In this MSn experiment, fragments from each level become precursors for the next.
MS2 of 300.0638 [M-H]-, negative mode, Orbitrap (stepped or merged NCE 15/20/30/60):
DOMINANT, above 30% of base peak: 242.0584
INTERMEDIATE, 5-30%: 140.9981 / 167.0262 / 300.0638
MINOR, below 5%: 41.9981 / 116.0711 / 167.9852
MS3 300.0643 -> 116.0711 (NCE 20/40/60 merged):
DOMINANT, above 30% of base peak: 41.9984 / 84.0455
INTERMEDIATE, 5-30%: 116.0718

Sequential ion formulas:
C13H15ClNO5- -(C8H5ClO3)-> C5H10NO2-
Identify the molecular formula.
C13H16ClNO5
SMILES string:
COC(C)(C)C(=O)Nc1ccc(OCC(=O)O)c(Cl)c1
